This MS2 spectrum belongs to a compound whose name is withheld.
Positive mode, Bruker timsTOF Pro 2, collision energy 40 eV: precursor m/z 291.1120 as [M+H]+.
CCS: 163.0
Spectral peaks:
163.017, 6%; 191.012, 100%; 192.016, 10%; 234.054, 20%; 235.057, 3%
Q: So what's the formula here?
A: C13H14F4N2O
Q: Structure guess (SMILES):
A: O=C(NCCNC1CC1)c1cccc(C(F)(F)F)c1F
